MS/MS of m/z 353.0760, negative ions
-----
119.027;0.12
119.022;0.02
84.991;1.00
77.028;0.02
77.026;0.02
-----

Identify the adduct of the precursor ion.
[M-H]-
Formula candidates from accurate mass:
C16H13F3N2O4 (+1.5 ppm), C8H20F2N4O5S2 (-2.9 ppm), C12H19ClF4O5 (-6.9 ppm), C11H11F5N6O2 (-8.7 ppm), C14H15FN4O4S (+9.8 ppm); 127 CHNOPSFCl formulas within 10 ppm
Determine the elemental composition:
C16H13F3N2O4
Write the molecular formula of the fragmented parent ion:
C16H12F3N2O4-
What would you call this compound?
5-[methyl({[4-(trifluoromethoxy)phenyl]methyl})carbamoyl]pyridine-2-carboxylic acid
Predicted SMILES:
C(c1ccc(OC(F)(F)F)cc1)N(C)C(=O)c1ccc(C(=O)O)nc1
Instrument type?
Bruker timsTOF Pro 2
Which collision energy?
60 eV
CCS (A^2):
189.8
